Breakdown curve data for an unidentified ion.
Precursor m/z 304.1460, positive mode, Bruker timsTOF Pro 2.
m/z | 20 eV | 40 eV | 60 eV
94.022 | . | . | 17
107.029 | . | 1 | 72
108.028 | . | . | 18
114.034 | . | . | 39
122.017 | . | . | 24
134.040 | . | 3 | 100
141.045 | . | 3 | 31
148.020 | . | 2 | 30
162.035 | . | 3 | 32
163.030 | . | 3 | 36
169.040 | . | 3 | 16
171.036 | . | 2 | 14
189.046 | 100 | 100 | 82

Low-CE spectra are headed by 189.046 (C10H6FN2O+); high-CE spectra are headed by 134.040 (C8H5FN+).
Q: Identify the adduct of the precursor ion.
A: [M+H]+
Q: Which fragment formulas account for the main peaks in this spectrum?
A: 189.046 C10H6FN2O+, 171.036 C10H4FN2+, 169.040 C10H5N2O+, 162.035 C9H5FNO+, 148.020 C8H3FNO+, 141.045 C9H5N2+, 134.040 C8H5FN+, 107.029 C7H4F+
Q: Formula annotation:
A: C16H18FN3O2
Q: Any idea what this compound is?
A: 2-fluoro-N-[2-(oxolan-3-yl)ethyl]-6-(1H-pyrazol-1-yl)benzamide
Q: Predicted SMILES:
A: O=C(NCCC1CCOC1)c1c(F)cccc1-n1cccn1
